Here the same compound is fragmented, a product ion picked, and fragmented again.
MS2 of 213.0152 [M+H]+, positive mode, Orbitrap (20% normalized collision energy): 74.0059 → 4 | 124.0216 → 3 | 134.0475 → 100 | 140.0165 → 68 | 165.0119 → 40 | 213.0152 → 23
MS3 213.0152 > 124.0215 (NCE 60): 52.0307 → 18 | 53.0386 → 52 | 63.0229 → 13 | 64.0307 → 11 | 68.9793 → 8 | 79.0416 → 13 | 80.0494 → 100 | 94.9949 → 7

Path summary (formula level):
C8H9N2OS2+ -(C2H3NOS)-> C6H6NS+
Q: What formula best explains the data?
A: C8H8N2OS2
Q: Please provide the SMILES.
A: CSC1=N[S+]([O-])c2ccccc2N1
